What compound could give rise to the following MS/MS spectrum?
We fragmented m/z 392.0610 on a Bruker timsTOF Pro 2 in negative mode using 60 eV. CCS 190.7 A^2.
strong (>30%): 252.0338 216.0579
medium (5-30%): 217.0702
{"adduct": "[M-H]-", "formula": "C21H13ClFN3O2", "groups": "amide, benzene ring, aryl fluoride, aryl chloride", "smiles": "O=C(Nc1ccc(Cl)cc1-c1nc2ccccc2nc1O)c1ccccc1F"}
